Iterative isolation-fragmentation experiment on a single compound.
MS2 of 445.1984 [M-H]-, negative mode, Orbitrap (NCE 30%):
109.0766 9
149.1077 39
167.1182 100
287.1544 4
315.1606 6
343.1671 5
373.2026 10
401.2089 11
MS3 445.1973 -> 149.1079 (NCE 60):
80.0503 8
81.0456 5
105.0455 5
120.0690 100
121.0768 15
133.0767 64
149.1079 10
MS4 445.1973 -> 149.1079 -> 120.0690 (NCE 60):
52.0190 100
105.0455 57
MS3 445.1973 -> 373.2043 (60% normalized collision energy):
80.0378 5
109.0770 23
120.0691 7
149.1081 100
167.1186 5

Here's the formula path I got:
C24H25N6O3- -(C15H12N4O3)-> C9H13N2- -(C2H5)-> C7H8N2-
{"formula": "C24H26N6O3", "class": "Benzene and substituted derivatives / Biphenyls and derivatives", "smiles": "CCCc1nc(C(C)(C)O)c(C(=O)O)n1Cc1ccc(-c2ccccc2-c2nn[nH]n2)cc1", "name": "Olmesartan"}
